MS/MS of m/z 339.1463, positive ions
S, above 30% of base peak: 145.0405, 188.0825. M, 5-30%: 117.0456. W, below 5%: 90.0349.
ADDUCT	[M+H]+
NEUTRAL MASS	338.1379
CANDIDATE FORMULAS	C15H19FN4O4 (0.0 ppm), C18H18N4O3 (+3.4 ppm), C13H24FN2O5P (-4.9 ppm); 52 CHNOPSFCl formulas within 10 ppm
FORMULA	C18H18N4O3
FRAGMENTS	188.0825 C10H10N3O+, 145.0405 C8H5N2O+, 117.0456 C7H5N2+
GROUPS	amide, benzene ring, imidazole
SMILES	CC(=O)Nc1cccc(OCCNC(=O)c2ccc3[nH]cnc3c2)c1
INSTRUMENT	Bruker timsTOF Pro 2
COLLISION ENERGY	40 eV
CCS	177.5
